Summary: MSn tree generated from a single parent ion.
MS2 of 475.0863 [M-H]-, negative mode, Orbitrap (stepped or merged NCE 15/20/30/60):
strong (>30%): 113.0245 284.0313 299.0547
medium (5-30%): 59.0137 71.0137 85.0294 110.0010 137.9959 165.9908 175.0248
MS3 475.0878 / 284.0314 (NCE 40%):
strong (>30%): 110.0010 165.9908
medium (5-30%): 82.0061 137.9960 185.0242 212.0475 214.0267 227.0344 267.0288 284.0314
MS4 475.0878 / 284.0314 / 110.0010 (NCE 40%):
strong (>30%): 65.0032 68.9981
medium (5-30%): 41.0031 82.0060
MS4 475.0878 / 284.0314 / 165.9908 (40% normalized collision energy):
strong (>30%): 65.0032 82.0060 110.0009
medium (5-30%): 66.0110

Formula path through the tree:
C22H19O12-, minus C7H11O6 gives C15H8O6-, minus C10H6O3 gives C5H2O3-
Formula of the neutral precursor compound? C22H20O12. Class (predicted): Flavonoid glycosides. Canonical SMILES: COc1c(OC2OC(C(=O)O)C(O)C(O)C2O)cc2oc(-c3ccccc3O)cc(=O)c2c1O.
